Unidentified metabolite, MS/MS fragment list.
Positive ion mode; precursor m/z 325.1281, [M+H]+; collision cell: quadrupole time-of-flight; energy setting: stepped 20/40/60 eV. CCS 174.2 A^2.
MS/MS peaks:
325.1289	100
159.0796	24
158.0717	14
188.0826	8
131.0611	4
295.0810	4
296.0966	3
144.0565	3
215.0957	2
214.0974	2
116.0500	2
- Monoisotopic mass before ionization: 324.1198
- Formula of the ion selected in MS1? C15H16F3N4O+
- Key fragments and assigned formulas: 295.0810 C13H10F3N4O+, 188.0826 C10H10N3O+, 158.0717 C9H8N3+
- The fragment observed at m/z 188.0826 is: C10H10N3O+
- Loss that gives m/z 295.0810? C2H6
- Neutral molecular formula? C15H15F3N4O
- Equivalents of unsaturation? 9
- Which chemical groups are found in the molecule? amide, pyridine, pyrazole, trifluoromethyl
- Tentative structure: CN(C(=O)c1cncc(-c2cnn(C)c2)c1)C1(C(F)(F)F)CC1
